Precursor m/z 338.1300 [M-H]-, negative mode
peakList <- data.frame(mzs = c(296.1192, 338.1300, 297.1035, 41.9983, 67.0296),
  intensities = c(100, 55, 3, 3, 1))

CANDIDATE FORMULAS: C22H17N3O (+0.3 ppm), C12H23F5NO2P (-4.1 ppm), C13H23ClF5NO (-4.6 ppm); 26 CHNOPSFCl formulas within 5 ppm
FORMULA: C22H17N3O
DIAGNOSTIC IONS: 41.9983 = cyanate
SMILES: CC(=O)Nc1ccc2nc(-c3ccccc3)c(-c3ccccc3)nc2c1
INSTRUMENT: Orbitrap ID-X
COLLISION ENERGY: NCE 45%
